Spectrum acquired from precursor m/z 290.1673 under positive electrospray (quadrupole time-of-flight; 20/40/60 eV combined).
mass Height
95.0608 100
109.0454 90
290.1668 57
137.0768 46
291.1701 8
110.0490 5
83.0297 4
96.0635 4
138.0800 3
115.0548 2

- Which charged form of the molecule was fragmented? [M+H]+
- Assigned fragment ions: 137.0768 C9H10F+, 109.0454 C7H6F+, 95.0608 C5H7N2+
- Annotation, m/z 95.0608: C5H7N2+
- Determine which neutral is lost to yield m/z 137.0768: C7H11N3O
- Give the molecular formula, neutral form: C16H20FN3O
- Degree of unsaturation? 8
- Detected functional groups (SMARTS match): amide, benzene ring, imidazole, aryl fluoride
- Inferred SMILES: O=C(N(C)Cc1nccn1C)C(C)(C)c1ccccc1F
- Name: 2-(2-fluorophenyl)-N,2-dimethyl-N-[(1-methyl-1H-imidazol-2-yl)methyl]propanamide
